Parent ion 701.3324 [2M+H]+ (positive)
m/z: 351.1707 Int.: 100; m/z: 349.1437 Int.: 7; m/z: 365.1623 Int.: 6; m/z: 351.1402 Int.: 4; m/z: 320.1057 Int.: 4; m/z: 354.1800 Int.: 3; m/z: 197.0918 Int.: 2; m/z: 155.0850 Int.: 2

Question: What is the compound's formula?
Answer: C21H22N2O3
Question: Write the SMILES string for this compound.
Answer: Cc1c(C(=O)OC)[nH]c(C)c1C(=O)NC(C)c1ccc2ccccc2c1
Question: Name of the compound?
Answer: methyl 3,5-dimethyl-4-{[1-(naphthalen-2-yl)ethyl]carbamoyl}-1H-pyrrole-2-carboxylate
Question: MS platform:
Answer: Bruker timsTOF Pro 2
Question: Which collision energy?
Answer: 20 eV
Question: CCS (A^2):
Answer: 255.1
